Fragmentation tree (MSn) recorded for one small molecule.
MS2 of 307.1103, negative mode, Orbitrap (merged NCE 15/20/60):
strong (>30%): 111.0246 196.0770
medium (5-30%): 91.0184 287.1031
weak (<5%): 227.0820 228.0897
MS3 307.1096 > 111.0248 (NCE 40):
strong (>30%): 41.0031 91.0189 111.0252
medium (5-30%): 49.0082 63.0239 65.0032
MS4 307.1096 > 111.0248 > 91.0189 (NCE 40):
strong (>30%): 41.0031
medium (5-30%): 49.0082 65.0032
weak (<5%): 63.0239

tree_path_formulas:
C15H16FN2O4- -(C9H12N2O3)-> C6H4FO- -(FH)-> C6H3O-
Question: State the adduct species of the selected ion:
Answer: [M-H]-
Question: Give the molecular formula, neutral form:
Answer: C15H17FN2O4
Question: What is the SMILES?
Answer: CCCN(C(=O)c1c(O)cccc1F)C1CC(=O)N(C)C1=O
